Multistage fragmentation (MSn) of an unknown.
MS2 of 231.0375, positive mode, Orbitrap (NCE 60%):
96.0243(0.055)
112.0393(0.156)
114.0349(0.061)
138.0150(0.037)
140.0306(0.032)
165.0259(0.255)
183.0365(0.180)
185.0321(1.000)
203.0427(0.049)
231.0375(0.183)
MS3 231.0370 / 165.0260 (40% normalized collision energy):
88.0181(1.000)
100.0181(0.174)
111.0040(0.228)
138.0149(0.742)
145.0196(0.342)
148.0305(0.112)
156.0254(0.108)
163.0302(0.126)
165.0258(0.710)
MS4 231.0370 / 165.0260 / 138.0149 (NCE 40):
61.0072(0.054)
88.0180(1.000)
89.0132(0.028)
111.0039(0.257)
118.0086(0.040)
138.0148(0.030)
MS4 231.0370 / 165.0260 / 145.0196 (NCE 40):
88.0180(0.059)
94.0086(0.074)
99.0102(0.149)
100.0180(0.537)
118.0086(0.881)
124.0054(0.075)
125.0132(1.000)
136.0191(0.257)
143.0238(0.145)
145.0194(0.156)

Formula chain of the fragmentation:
C9H6F3N2O2+, minus CH3FO2 gives C8H3F2N2+, minus CHN gives C7H2F2N+
C9H6F3N2O2+, minus CH3FO2 gives C8H3F2N2+, minus FH gives C8H2FN2+
Adduct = [M+H]+
Formula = C9H5F3N2O2
Smiles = O=C(O)c1cccn2cc(C(F)(F)F)nc12
